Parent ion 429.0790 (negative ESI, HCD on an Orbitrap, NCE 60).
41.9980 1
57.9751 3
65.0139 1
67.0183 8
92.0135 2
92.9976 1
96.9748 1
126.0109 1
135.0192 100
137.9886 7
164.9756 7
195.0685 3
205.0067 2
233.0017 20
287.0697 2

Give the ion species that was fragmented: [M-H]-. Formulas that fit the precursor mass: C20H19ClN4O3S (-0.8 ppm), C23H20F2O2S2 (-2.3 ppm), C12H22F3O11P (+2.5 ppm), C16H25F2O5PS2 (+3.2 ppm), C20H16ClFN4O4 (+4.3 ppm); 152 CHNOPSFCl formulas within 5 ppm. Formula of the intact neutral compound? C20H19ClN4O3S. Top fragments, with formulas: 67.0183 C4H3O-. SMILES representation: O=C(Nc1nc(CC(=O)N2CCN(c3cccc(Cl)c3)CC2)cs1)c1ccco1.
